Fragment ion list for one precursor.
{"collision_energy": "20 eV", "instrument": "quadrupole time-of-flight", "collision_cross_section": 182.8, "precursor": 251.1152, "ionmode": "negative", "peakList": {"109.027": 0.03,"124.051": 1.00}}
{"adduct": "[M-H]-", "neutral_mass": "252.1222", "precursor_ion": "C11H15N4O3-", "fragments": "124.051 C5H6N3O-", "formula": "C11H16N4O3", "rdbe": "6", "groups": "methoxy, urea, pyrimidine", "name": "1-(2-methoxypyrimidin-4-yl)-3-[(oxolan-2-yl)methyl]urea", "smiles": "COc1nccc(NC(=O)NCC2CCCO2)n1"}
